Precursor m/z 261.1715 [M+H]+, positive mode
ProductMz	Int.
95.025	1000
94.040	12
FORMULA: C14H20N4O
FRAGMENTS: 95.025 C4H3N2O+
SMILES: CC(C)n1ccc(C(=O)NC2CCC(CC#N)C2)n1
INSTRUMENT: Bruker timsTOF Pro 2
COLLISION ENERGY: 60 eV
CCS: 162.1
